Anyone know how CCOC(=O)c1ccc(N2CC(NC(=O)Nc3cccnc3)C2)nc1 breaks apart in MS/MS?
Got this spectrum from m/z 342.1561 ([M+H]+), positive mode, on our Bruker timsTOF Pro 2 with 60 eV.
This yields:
| m/z | rel. int. |
|---|---|
| 78.034 | 10 |
| 121.040 | 14 |
| 122.024 | 19 |
| 131.061 | 14 |
| 133.040 | 16 |
| 151.051 | 100 |
| 177.066 | 14 |
| 220.072 | 22 |
Collision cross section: 182.7
